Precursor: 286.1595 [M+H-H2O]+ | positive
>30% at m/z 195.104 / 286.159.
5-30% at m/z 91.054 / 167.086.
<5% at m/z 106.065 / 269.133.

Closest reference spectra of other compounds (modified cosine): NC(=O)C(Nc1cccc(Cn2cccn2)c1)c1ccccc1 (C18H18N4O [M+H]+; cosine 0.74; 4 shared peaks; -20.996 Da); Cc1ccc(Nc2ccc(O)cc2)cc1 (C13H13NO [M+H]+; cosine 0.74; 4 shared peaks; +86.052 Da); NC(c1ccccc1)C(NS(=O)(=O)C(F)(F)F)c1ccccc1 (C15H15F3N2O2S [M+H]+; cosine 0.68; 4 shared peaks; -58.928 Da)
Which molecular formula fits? C21H21NO
What's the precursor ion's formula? C21H20N+
Determine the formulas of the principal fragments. 269.133 C21H17+, 195.104 C14H13N+, 167.086 C13H11+, 91.054 C7H7+
Identify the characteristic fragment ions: 91.054 = benzyl/tropylium
Connectivity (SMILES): NC(Cc1ccccc1)C(O)(c1ccccc1)c1ccccc1
MS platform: Orbitrap ID-X
Energy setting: 20% (normalized)
